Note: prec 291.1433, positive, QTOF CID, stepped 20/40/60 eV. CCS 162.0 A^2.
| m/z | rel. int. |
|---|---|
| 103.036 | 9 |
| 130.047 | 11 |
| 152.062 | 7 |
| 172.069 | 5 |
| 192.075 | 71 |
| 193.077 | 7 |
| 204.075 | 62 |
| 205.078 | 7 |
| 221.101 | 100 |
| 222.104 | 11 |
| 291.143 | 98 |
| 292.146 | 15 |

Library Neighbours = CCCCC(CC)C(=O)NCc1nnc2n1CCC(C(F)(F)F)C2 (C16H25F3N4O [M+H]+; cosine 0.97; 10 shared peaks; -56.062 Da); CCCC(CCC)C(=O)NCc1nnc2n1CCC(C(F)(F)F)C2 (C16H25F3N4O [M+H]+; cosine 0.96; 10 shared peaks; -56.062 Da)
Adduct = [M+H]+
Formula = C12H17F3N4O
Rdbe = 5
Smiles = CC(C)C(=O)NCc1nnc2n1CC(C(F)(F)F)CC2
